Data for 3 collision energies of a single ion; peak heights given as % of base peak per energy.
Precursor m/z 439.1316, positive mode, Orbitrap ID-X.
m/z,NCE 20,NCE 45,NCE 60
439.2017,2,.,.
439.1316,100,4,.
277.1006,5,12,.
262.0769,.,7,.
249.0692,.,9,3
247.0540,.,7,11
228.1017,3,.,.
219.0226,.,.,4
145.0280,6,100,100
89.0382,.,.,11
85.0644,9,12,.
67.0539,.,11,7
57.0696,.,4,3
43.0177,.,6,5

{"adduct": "[M+H]+", "fragments": "277.1006 C14H17N2O2S+; 89.0382 C7H5+; 85.0644 C5H9O+; 67.0539 C5H7+", "formula": "C23H22N2O5S", "smiles": "COc1ccc(OC)c2sc(N(CC3CCCO3)C(=O)c3cc4ccccc4o3)nc12"}
